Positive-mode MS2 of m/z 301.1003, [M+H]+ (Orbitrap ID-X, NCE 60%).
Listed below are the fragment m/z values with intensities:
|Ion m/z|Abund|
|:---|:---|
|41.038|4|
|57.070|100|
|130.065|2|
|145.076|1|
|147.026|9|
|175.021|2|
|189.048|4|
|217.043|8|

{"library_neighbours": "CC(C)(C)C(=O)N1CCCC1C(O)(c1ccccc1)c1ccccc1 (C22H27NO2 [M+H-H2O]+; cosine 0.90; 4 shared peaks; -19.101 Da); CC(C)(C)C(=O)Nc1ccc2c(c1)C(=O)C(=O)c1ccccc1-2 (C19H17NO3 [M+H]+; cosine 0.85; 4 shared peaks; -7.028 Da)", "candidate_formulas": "C15H18ClFO3 (+0.6 ppm), C16H16N2O2S (-0.8 ppm), C13H20ClF3S (+1.3 ppm), C14H10F2N6 (-1.6 ppm), C12H19ClF2O4 (-3.2 ppm); 25 CHNOPSFCl formulas within 5 ppm", "formula": "C16H16N2O2S", "diagnostic_ions": "57.070 = butyl cation", "groups": "amide, benzene ring, furan, thiazole", "smiles": "CC(C)(C)C(=O)Nc1nc(-c2cc3ccccc3o2)cs1"}
